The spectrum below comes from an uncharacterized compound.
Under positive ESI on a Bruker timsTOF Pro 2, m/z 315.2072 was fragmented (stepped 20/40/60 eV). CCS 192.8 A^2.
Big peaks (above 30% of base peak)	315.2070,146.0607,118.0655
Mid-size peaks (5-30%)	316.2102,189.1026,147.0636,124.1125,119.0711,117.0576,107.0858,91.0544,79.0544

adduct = [M+H]+
neutral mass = 314.1994
precursor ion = C19H27N2O2+
fragments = 189.1026 C11H13N2O+; 146.0607 C9H8NO+; 124.1125 C8H14N+; 118.0655 C8H8N+; 117.0576 C8H7N+; 107.0858 C8H11+; 91.0544 C7H7+; 79.0544 C6H7+
formula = C19H26N2O2
rdbe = 8
groups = amide, pyridine
name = N-{3-ethoxyspiro[3.4]octan-1-yl}-2-(pyridin-3-yl)cyclopropane-1-carboxamide
smiles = CCOC1CC(NC(=O)C2CC2c2cccnc2)C12CCCC2
